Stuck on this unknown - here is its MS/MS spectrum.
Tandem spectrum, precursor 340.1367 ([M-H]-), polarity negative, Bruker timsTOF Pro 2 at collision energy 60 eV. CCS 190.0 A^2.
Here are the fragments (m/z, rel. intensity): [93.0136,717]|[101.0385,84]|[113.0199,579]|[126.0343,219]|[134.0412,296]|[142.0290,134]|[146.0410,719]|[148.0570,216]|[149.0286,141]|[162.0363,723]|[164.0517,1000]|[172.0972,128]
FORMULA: C17H21F2NO4
SMILES: O=C(O)CCN(CC1CCCO1)C(=O)CCc1cc(F)ccc1F
